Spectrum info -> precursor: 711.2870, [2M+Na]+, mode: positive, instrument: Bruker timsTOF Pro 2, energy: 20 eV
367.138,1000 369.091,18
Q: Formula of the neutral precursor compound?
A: C17H20N4O4
